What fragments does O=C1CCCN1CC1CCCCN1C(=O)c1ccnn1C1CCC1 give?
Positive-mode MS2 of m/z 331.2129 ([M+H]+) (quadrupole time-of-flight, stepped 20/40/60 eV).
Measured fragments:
Abundant, >30%: 165.140 [C10H17N2+] 192.114 [C10H14N3O+] 331.213 [C18H27N4O2+]. Less abundant, 5-30%: 95.025 [C4H3N2O+] 98.097 [C6H12N+] 149.072 [C8H9N2O+] 183.150 [C10H19N2O+] 246.161 [C14H20N3O+] 277.167 [C14H21N4O2+]. Low abundance, <5%: 98.061 [C5H8NO+] 121.077 [C7H9N2+] 209.129 [C11H17N2O2+].
CCS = 178.9
